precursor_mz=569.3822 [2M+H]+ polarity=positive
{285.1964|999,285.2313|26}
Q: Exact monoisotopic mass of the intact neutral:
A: 284.1889
Q: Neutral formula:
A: C18H24N2O
Q: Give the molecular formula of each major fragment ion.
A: 285.1964 C18H25N2O+
Q: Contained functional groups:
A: amide, benzene ring, indole
Q: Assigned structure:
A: c1cccc2[nH]cc(CCNC(=O)C3(CC)CCCC3)c12
Q: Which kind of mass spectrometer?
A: Bruker timsTOF Pro 2
Q: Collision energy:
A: 20 eV
Q: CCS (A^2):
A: 243.9
